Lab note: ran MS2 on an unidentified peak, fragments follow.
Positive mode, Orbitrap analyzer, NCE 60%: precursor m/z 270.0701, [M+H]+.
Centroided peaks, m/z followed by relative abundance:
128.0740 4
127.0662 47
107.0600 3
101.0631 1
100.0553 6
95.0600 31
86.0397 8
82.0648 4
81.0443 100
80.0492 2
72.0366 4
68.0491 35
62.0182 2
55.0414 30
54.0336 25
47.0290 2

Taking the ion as [M+H]+, the neutral mass is 270.0701 - 1.0073 = 269.0628 Da.
Of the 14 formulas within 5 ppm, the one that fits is C11H12FN3O2S (-2.2 ppm, RDBE 7).
Peak-by-peak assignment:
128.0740 C6H9FN2+, loss of C5H4NO2S
127.0662 C6H8FN2+, loss of C5H5NO2S
107.0600 C6H7N2+, loss of C5H6FNO2S
95.0600 C5H7N2+, loss of C6H6FNO2S
81.0443 C4H5N2+, loss of C7H8FNO2S
Substructure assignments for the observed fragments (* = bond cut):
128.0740 *Cc1cnn(CCF)c1
127.0662 *Cc1cnn(CCF)c1
107.0600 *CCn1cc(C*)cn1
Record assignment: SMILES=C(F)Cn1cc(CS(=O)(=O)c2ccccn2)cn1; formula=C11H12FN3O2S
